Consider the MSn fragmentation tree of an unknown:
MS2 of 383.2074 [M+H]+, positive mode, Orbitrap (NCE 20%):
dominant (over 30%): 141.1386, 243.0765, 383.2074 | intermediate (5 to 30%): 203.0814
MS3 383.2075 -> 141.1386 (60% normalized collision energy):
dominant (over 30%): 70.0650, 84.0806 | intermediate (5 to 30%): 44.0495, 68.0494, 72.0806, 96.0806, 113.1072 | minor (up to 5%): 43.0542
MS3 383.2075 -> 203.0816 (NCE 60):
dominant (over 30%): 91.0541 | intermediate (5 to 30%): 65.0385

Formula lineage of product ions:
C21H27N4O3+ -(C13H10N2O3)-> C8H17N2+
C21H27N4O3+ -(C10H16N2O)-> C11H11N2O2+
{"formula": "C21H26N4O3", "smiles": "c1(=O)n(Cc2ccccc2)ccc(=O)n1CC(=O)N1CCC(N2CCCC2)C1"}
